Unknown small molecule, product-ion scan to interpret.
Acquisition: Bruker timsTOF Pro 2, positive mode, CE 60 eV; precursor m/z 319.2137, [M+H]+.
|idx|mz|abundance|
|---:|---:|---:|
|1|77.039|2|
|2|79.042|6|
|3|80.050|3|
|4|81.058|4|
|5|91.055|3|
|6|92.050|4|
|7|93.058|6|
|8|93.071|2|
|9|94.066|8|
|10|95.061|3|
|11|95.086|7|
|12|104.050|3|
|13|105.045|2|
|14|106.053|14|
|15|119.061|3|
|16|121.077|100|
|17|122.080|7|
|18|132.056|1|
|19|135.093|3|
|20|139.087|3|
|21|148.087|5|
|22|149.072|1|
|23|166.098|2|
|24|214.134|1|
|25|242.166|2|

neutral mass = 318.2056
fragments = 121.077 C7H9N2+, 106.053 C6H6N2+, 94.066 C6H8N+
formula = C17H26N4O2
rdbe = 7
smiles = CN(C)c1ccnc(C(=O)NC(CC(N)=O)C2CCCCC2)c1
